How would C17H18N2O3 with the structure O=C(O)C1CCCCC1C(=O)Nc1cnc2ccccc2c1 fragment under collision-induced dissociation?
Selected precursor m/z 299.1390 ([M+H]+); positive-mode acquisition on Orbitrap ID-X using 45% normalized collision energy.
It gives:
+ [<5%]: m/z 146.0600
++ [5-30%]: m/z 81.0698	225.1389	253.1338	299.1394
+++ [>30%]: m/z 145.0761	171.0554	281.1288
